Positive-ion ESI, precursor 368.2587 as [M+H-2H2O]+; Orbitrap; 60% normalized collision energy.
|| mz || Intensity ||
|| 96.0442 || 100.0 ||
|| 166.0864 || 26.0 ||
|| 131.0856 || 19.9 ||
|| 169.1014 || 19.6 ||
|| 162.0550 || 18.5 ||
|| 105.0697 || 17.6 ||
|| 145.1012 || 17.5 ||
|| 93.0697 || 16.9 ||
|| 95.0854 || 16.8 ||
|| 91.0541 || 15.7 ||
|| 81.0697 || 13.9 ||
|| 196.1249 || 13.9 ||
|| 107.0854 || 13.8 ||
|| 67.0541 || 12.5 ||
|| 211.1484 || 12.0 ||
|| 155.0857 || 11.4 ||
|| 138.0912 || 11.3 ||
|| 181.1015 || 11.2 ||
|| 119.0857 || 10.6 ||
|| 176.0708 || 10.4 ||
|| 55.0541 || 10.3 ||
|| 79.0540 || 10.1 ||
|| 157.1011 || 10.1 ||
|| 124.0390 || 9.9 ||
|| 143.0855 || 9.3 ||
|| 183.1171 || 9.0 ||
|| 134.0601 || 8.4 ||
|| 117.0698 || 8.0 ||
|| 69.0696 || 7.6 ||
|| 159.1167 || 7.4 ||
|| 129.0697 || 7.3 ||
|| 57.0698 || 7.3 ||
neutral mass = 403.2723
candidate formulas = C24H37NO4 (+0.7 ppm), C21H38FNO5 (-2.1 ppm), C22H42FNS2 (-4.3 ppm); 13 CHNOPSFCl formulas within 5 ppm
formula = C24H37NO4
smiles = CC1=CC2C=C(C)CCC(O)C(OC)CC(=O)C23C(=O)NC(CC(C)C)C3C1C
